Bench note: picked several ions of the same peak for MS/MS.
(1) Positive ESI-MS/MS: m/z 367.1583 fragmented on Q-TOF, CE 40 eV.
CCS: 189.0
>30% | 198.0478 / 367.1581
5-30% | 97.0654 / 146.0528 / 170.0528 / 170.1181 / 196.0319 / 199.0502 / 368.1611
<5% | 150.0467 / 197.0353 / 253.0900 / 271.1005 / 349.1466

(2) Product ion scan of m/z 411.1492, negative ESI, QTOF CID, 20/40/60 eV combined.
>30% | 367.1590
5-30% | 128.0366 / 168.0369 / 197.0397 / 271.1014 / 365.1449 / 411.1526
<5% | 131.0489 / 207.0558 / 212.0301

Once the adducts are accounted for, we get 366.1510 from 367.1583 as [M+H]+, 366.1510 from 411.1492 as [M+HCOO]-.
{"formula": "C17H20F2N4O3", "fragments": "from the [M+HCOO]- precursor, 367.1590 C17H21F2N4O3-; 365.1449 C17H19F2N4O3-; 271.1014 C11H13F2N4O2-; 168.0369 C7H4F2N3-", "name": "4-[3-(difluoromethyl)-[1,2,4]triazolo[4,3-a]pyridine-6-carbonyl]-2-methyl-1,9-dioxa-4-azaspiro[5.5]undecane", "smiles": "CC1CN(C(=O)c2ccc3nnc(C(F)F)n3c2)CC2(CCOCC2)O1"}
